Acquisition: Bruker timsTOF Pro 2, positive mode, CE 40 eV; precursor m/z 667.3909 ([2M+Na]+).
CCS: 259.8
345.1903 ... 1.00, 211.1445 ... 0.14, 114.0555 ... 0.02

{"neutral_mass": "322.2005", "formula": "C16H26N4O3", "fragments": "345.1903 C16H26N4NaO3+, 211.1445 C11H19N2O2+", "groups": "urea, morpholine", "smiles": "CC(C)c1nc(C2CCCCCN2C(=O)N2CCOCC2)no1"}
